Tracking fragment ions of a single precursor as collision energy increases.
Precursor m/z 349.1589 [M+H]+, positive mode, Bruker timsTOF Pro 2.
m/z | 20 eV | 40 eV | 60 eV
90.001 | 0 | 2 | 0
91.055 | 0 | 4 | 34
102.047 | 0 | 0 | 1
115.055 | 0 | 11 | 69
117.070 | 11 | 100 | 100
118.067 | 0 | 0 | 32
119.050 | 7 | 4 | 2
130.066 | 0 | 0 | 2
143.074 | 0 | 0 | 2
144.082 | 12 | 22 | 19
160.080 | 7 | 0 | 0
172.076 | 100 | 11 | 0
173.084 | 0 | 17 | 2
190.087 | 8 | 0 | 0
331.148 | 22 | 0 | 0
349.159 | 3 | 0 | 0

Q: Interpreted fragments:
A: 331.148 C18H23N2O2S+; 173.084 C11H11NO+; 172.076 C11H10NO+; 144.082 C10H10N+; 118.067 C5H12NS+; 91.055 C7H7+
Q: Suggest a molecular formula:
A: C18H24N2O3S
Q: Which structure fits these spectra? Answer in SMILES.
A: CCC(CC)NC(=O)CS(=O)Cc1coc(-c2ccc(C)cc2)n1
